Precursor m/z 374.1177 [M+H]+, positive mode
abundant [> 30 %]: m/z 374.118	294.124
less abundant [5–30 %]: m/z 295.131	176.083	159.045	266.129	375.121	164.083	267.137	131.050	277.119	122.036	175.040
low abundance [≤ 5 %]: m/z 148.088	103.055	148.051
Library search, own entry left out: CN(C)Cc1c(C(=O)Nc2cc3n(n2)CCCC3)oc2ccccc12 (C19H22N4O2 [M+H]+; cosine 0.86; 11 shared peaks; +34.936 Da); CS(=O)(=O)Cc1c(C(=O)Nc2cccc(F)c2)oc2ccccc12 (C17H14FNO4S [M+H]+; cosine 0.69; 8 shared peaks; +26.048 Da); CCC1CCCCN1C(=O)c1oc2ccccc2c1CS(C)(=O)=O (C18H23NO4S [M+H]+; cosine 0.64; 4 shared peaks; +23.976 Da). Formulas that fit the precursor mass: C21H18F3NS (-2.1 ppm), C18H19N3O4S (+2.1 ppm), C13H20ClN7O2S (+4.4 ppm), C15H20F5NO2S (-8.2 ppm); 114 CHNOPSFCl formulas within 10 ppm. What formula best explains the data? C18H19N3O4S. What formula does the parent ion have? C18H20N3O4S+. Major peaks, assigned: 294.124 C17H16N3O2+; 266.129 C16H16N3O+; 164.083 C8H10N3O+; 159.045 C10H7O2+; 148.088 C8H10N3+; 131.050 C9H7O+; 122.036 C5H4N3O+; 103.055 C8H7+. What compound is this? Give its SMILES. O=S(C)(=O)Cc1c(C(=O)Nc2cc3n(n2)CCCC3)oc2ccccc12. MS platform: Bruker timsTOF Pro 2. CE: 20/40/60 eV combined. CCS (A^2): 188.4.
